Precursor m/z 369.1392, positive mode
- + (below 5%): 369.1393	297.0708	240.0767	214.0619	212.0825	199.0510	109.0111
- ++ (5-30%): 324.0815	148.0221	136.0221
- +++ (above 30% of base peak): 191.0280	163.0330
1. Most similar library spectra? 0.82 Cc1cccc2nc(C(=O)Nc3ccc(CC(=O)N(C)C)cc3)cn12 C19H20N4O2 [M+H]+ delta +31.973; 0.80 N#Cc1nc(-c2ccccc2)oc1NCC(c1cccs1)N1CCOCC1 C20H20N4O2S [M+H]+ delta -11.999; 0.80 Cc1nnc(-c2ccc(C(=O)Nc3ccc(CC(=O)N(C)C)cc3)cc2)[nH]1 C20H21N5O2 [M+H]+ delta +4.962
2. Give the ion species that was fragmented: [M+H]+
3. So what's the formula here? C19H20N4O2S
4. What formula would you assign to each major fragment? 324.0815 C17H14N3O2S+; 214.0619 C11H8N3O2+; 199.0510 C11H7N2O2+; 136.0221 C7H6NS+
5. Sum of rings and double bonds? 12
6. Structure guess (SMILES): c1ccc(C(CNc2oc(-c3ccc(OC)cc3)nc2C#N)N(C)C)s1
7. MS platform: Bruker timsTOF Pro 2
8. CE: 20 eV
9. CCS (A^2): 193.2
